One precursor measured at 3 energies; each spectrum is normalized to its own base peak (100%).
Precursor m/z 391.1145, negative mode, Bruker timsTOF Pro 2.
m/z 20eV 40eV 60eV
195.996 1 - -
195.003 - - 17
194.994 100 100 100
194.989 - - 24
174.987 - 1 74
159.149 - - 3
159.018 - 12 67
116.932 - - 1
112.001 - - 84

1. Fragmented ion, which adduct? [M-H]-
2. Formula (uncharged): C16H20ClF3N4O2
3. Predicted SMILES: CNC(=O)C1CCCCN1C(=O)CCNc1ncc(C(F)(F)F)cc1Cl
